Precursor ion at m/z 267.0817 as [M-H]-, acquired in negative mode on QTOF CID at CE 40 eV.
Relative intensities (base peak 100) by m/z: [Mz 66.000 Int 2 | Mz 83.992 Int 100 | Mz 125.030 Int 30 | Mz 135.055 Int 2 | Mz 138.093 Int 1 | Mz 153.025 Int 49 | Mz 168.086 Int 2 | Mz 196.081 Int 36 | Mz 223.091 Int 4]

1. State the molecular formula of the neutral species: C12H16N2O3S
2. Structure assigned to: 2-propyl-1-(1,3-thiazole-5-carbonyl)pyrrolidine-2-carboxylic acid
3. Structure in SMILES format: CCCC1(C(=O)O)CCCN1C(=O)c1cncs1
